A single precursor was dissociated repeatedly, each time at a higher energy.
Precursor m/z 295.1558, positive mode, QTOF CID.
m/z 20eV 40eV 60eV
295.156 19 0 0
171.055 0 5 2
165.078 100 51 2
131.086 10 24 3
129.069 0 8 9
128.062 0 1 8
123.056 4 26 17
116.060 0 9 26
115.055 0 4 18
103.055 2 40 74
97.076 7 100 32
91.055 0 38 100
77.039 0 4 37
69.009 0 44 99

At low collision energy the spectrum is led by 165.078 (C7H9N4O+); at high energy, 91.055 (C7H7+) takes over.
adduct: [M+H]+
fragments: 165.078 C7H9N4O+; 131.086 C10H11+; 123.056 C6H7N2O+; 115.055 C9H7+; 103.055 C8H7+; 97.076 C5H9N2+; 91.055 C7H7+; 77.039 C6H5+
formula: C17H18N4O
smiles: Cc1cnn(C)c1-c1nc(C2(c3ccccc3)CCC2)no1
